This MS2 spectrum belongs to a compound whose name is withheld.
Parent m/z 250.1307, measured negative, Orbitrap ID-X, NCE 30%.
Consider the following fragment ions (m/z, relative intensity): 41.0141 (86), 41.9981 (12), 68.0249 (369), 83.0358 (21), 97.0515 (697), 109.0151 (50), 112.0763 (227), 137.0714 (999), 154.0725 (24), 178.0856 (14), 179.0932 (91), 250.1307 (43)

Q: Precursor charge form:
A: [M-H]-
Q: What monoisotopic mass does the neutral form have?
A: 251.1382
Q: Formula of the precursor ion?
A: C11H16N5O2-
Q: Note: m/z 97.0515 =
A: C3H5N4-
Q: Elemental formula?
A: C11H17N5O2
Q: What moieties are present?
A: amide
Q: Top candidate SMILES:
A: CNC(=O)Cn1cnc(NC(=O)CCC2CC2)n1
